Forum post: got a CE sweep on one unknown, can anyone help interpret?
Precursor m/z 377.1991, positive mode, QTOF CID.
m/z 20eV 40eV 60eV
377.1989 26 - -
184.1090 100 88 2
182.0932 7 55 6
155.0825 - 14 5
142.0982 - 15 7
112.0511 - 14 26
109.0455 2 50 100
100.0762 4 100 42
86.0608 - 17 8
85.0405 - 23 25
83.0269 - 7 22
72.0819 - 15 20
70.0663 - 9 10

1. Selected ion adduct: [M+H]+
2. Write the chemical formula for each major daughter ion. 142.0982 C6H12N3O+, 112.0511 C4H6N3O+, 109.0455 C7H6F+, 100.0762 C5H10NO+, 86.0608 C4H8NO+, 85.0405 C3H5N2O+, 72.0819 C4H10N+
3. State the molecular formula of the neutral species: C19H25FN4O3
4. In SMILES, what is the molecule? CCC(Cc1ccc(F)cc1)NC(=O)N1CC(C)OC(c2nnc(C)o2)C1
